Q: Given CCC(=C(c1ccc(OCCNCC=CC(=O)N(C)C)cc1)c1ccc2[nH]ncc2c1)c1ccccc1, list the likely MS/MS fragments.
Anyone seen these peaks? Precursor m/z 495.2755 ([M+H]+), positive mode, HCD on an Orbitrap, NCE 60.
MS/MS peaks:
> 46.0650 11 (C2H8N+)
> 82.0648 83 (C5H8N+)
> 84.0805 56 (C5H10N+)
> 91.0541 11 (C7H7+)
> 94.0649 8 (C6H8N+)
> 110.0597 84 (C6H8NO+)
> 112.0754 100 (C6H10NO+)
> 129.0696 48 (C10H9+)
> 131.0601 14
> 142.0647 6
> 169.0759 45 (C11H9N2+)
> 220.1116 7
> 232.0998 23 (C16H12N2+)
> 247.1231 10 (C17H15N2+)
